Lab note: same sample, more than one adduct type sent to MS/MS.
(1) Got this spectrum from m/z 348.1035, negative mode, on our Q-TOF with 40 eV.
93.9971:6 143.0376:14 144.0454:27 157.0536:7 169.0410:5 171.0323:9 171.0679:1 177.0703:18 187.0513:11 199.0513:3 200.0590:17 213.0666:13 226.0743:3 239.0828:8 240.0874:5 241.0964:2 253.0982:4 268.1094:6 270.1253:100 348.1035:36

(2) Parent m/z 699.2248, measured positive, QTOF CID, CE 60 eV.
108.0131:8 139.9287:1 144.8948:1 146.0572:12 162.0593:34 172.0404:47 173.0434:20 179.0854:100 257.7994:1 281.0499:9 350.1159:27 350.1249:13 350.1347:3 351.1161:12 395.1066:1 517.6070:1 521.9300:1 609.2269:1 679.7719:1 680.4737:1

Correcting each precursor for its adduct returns 349.1108 from 348.1035 as [M-H]-, 349.1088 from 699.2248 as [2M+H]+.
Q: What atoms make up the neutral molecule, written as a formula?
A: C16H19N3O4S
Q: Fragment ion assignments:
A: from the [2M+H]+ precursor, 172.0404 C10H6NO2+; 162.0593 C6H12NO2S+; 108.0131 C2H6NO2S+
Q: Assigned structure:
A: CS(=O)(=O)N1CCCC1CNC(=O)c1c[nH]c2ccccc2c1=O
Q: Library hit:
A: N-{[(2R)-1-methanesulfonylpyrrolidin-2-yl]methyl}-4-oxo-1,4-dihydroquinoline-3-carboxamide
